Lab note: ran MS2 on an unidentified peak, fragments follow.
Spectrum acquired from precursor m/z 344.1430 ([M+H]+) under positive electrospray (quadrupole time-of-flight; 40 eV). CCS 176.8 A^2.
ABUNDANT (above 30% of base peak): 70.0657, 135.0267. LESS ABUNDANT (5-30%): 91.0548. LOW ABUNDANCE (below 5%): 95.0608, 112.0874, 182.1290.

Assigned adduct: [M+H]+. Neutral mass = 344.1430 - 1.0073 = 343.1357 Da.
Elemental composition C18H21N3O2S (+0.8 ppm, RDBE 10), picked from 59 formulas within 10 ppm.
Annotated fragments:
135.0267 C8H7S+, loss of C10H15N3O2
112.0874 C5H10N3+, loss of C13H12O2S
91.0548 C7H7+, loss of C11H15N3O2S; benzyl/tropylium
70.0657 C4H8N+, loss of C14H14N2O2S; pyrrolinium (proline/pyrrolidine immonium)
Possible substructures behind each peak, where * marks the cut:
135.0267 *C1Cc2ccccc2S1
91.0548 *Cc1ccccc1*
70.0657 *C1CCCN1*
With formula C18H21N3O2S, the structure that explains the spectrum is CC(C)c1nc(C2CCCN2C(=O)C2Cc3ccccc3S2)no1.
